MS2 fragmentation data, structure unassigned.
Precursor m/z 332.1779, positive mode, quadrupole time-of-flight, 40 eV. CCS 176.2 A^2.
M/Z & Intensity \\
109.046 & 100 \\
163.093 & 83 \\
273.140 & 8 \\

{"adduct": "[M+H]+", "precursor_ion": "C18H23FN3O2+", "diagnostic_ions": "109.046 = fluorobenzyl", "formula": "C18H22FN3O2", "rdbe": "9", "smiles": "CC(=O)NC(C)(C)c1noc(C2(c3ccc(F)cc3)CCCC2)n1"}
